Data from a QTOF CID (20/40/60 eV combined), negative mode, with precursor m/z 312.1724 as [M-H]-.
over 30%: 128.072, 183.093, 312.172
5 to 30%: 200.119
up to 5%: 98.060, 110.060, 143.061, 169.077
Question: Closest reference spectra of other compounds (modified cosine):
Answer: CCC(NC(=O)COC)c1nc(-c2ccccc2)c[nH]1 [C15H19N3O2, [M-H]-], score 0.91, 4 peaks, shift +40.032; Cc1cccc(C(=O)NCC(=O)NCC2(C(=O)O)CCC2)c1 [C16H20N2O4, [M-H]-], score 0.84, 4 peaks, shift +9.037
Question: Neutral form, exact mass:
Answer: 313.1790
Question: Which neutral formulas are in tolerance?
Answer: C13H26F3N3S (-0.9 ppm), C18H23N3O2 (+2.1 ppm), C13H29FNO4P (-6.9 ppm); 26 CHNOPSFCl formulas within 10 ppm
Question: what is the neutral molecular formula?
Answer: C18H23N3O2
Question: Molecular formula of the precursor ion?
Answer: C18H22N3O2-
Question: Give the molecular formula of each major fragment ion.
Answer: 200.119 C12H14N3-; 183.093 C12H11N2-; 128.072 C6H10NO2-
Question: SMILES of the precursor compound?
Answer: CCC(NC(=O)CC1CCCO1)c1nc(-c2ccccc2)c[nH]1
Question: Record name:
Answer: 2-(oxolan-2-yl)-N-[1-(4-phenyl-1H-imidazol-2-yl)propyl]acetamide
